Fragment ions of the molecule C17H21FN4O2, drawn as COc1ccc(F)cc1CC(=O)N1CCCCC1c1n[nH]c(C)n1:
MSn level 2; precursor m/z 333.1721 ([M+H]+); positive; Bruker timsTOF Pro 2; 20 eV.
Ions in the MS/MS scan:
(84.056 2.4) C3H6N3+; (84.082 6.2) C5H10N+; (139.056 4.6) C8H8FO+; (167.130 100.0); (333.172 33.7) C17H22FN4O2+
